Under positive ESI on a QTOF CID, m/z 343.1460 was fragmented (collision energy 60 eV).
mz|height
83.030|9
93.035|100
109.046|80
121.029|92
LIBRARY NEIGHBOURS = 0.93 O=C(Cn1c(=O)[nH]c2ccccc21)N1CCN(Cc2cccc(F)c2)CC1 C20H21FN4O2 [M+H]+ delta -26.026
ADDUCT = [M+H]+
CANDIDATE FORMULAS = C16H20F2N2O4 (-1.1 ppm), C19H19FN2O3 (+2.2 ppm), C11H26N4O4S2 (-2.4 ppm), C16H26ClF3S (-2.5 ppm), C14H28ClFN2S2 (+6.1 ppm); 66 CHNOPSFCl formulas within 10 ppm
FORMULA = C19H19FN2O3
SMILES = O=C(Cc1cccc(F)c1)N1CCN(C(=O)c2cccc(O)c2)CC1
